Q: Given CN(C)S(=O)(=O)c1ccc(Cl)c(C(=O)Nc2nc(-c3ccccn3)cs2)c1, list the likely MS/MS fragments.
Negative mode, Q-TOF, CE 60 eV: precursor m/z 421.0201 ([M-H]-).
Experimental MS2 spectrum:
[111.025 295] | [111.029 67] | [134.008 999] | [175.021 372] | [202.008 42] | [216.058 102] | [277.030 88] | [312.001 822]
Collision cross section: 199.6
